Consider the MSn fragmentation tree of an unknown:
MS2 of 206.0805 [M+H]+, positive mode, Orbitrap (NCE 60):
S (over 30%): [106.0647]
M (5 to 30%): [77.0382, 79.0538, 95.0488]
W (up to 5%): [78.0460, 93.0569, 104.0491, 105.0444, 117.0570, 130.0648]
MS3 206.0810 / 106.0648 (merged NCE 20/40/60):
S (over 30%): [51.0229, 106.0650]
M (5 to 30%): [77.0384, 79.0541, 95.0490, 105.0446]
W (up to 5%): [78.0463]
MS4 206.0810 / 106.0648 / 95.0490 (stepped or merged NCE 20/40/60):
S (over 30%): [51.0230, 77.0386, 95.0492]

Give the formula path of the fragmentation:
C11H12NO3+, minus C4H4O3 gives C7H8N+
Formula: C11H11NO3
Smiles: O=C(O)C1CC(=O)N(c2ccccc2)C1
Name: 5-oxo-1-phenylpyrrolidine-3-carboxylic acid
